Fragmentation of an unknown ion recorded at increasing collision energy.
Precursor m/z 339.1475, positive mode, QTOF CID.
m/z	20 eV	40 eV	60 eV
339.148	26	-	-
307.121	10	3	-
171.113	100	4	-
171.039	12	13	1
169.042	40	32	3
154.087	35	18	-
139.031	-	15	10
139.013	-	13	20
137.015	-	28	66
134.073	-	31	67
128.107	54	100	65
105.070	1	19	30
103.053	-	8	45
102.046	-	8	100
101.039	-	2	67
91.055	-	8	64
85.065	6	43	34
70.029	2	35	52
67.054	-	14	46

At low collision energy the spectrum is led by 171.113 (C8H15N2O2+); at high energy, 102.046 (C8H6+) takes over.
Q: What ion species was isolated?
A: [M+H]+
Q: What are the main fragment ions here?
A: 171.113 C8H15N2O2+; 169.042 C9H10ClO+; 154.087 C8H12NO2+; 139.031 C8H8Cl+; 137.015 C8H6Cl+; 128.107 C7H14NO+; 105.070 C8H9+; 102.046 C8H6+
Q: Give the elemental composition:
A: C17H23ClN2O3
Q: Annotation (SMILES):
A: COCC(NC(=O)N1CCOC2CCCC21)c1ccc(Cl)cc1
